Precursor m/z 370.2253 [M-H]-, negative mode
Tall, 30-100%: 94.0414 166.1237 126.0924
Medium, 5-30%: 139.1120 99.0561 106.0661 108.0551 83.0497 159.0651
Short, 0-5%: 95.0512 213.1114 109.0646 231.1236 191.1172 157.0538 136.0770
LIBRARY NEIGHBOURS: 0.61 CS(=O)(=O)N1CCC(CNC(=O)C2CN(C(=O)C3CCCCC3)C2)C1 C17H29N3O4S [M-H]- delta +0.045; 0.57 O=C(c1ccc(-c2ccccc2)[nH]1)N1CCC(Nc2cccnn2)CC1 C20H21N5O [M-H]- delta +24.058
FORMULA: C20H29N5O2
FRAGMENTS: 159.0651 C8H7N4-, 139.1120 C9H15O-, 126.0924 C7H12NO-, 108.0551 C5H6N3-, 106.0661 C7H8N-, 99.0561 C4H7N2O-, 94.0414 C4H4N3-, 83.0497 C5H7O-
SMILES: C1CCCCC1C(=O)N1CC(C(=O)NC2CCCN(c3cccnn3)C2)C1
NAME: 1-cyclohexanecarbonyl-N-[1-(pyridazin-3-yl)piperidin-3-yl]azetidine-3-carboxamide
INSTRUMENT: Bruker timsTOF Pro 2
COLLISION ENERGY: 60 eV
CCS: 201.3
